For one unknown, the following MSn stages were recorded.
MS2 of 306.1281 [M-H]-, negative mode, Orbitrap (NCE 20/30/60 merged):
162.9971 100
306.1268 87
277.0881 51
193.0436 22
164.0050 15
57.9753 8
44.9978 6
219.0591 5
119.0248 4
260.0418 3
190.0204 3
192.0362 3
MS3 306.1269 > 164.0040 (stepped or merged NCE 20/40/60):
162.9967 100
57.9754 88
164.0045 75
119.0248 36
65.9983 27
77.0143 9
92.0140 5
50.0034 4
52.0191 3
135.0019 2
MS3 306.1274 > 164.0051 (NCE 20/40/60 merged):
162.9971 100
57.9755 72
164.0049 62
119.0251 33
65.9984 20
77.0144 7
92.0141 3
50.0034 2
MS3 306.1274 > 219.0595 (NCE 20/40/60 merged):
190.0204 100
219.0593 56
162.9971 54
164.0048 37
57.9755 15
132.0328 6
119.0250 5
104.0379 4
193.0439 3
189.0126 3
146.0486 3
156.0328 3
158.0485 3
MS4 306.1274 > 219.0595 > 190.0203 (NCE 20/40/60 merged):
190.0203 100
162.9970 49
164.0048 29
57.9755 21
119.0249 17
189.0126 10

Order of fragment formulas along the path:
C15H20N3O2S- -(C8H16NO)-> C7H4N2OS-
C15H20N3O2S- -(C8H16NO)-> C7H4N2OS-
C15H20N3O2S- -(C4H9NO)-> C11H11N2OS- -(C2H5)-> C9H6N2OS-
Molecular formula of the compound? C15H21N3O2S
Which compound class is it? Organoheterocyclic compounds > Benzimidazoles
Proposed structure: O1CCN(CCSc2nc3ccc(OCC)cc3[nH]2)CC1
Identify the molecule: Fabomotizole
